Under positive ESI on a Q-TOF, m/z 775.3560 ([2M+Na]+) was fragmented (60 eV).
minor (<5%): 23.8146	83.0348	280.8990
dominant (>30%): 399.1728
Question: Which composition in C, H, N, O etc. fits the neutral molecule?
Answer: C20H28N2O3S
Question: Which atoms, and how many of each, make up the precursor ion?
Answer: C40H56N4NaO6S2+
